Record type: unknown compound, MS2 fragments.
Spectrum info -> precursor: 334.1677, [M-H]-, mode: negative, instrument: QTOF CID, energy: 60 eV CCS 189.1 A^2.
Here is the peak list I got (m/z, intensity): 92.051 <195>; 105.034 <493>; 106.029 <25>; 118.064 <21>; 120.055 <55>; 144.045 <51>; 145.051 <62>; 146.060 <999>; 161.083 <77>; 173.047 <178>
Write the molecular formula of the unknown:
C19H21N5O
Inferred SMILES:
c1ccc(N2CCCC2C(=O)Nc2cnc3c(c2)c(C)nn3C)cc1
